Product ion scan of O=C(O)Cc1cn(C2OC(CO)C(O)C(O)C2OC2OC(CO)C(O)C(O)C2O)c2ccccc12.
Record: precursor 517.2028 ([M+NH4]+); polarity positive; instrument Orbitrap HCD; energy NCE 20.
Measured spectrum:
# Product m/z, I(rel)
338.1229, 0.23
320.1126, 0.06
302.1023, 0.02
218.0813, 0.16
176.0708, 1.00
130.0657, 0.02
